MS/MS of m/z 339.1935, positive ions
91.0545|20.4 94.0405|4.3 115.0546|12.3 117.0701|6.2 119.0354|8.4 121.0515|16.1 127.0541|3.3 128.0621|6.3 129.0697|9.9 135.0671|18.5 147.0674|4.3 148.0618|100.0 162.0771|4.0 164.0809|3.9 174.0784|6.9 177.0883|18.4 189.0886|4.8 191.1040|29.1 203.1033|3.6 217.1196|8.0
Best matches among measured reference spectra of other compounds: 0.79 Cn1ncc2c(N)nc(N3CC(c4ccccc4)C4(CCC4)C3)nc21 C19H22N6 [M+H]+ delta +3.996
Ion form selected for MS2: [M+H]+
Formula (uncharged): C18H22N6O
Motif-indicating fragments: 91.0545 = benzyl/tropylium
Molecular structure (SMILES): Cn1ncc2c(N)nc(N3CCC(c4ccccc4)C(CO)C3)nc21
Chemical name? [(3R,4R)-1-{4-amino-1-methyl-1H-pyrazolo[3,4-d]pyrimidin-6-yl}-4-phenylpiperidin-3-yl]methanol
Instrument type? Bruker timsTOF Pro 2
Energy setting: 60 eV
CCS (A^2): 183.4
